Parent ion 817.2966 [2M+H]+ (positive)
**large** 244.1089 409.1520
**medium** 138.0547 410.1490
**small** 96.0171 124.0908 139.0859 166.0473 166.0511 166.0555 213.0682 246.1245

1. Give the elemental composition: C21H20N4O5
2. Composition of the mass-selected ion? C42H41N8O10+
3. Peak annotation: 244.1089 C13H14N3O2+, 138.0547 C7H8NO2+
4. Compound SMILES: c1ccncc1C(=O)Nc1ccc(NC(=O)C(C)NC(=O)c2ccoc2)cc1OC
5. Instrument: Bruker timsTOF Pro 2
6. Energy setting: 20/40/60 eV combined
7. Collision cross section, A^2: 280.0
